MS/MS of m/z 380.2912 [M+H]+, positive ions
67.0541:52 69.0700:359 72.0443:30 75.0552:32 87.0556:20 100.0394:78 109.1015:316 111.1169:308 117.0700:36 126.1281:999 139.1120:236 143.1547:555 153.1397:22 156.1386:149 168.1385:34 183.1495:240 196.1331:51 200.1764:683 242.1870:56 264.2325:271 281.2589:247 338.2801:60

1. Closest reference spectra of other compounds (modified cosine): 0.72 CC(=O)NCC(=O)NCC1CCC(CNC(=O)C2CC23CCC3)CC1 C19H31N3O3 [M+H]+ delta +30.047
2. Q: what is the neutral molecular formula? C21H37N3O3
3. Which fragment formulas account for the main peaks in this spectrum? 200.1764 C10H22N3O+; 143.1547 C8H19N2+; 126.1281 C8H16N+
4. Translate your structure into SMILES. CC(=O)NCC(=O)NCC1CCC(CNC(=O)C2CC(C(C)(C)C)C2)CC1
5. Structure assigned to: 3-tert-butyl-N-{[(1r,4r)-4-[(2-acetamidoacetamido)methyl]cyclohexyl]methyl}cyclobutane-1-carboxamide
6. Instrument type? Bruker timsTOF Pro 2
7. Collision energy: 40 eV
8. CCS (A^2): 196.7
